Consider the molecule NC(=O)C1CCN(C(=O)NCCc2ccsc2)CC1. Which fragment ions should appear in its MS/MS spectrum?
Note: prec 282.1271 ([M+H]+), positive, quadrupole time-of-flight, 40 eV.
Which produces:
strong (>30%): 84.0809 [C5H10N+] 112.0762 [C6H10NO+]
medium (5-30%): 67.0544 [C5H7+] 94.0650 [C6H8N+] 110.0603 [C6H8NO+] 111.0265 [C6H7S+] 127.0869 [C6H11N2O+]
weak (<5%): 69.0699 [C5H9+]
CCS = 160.0
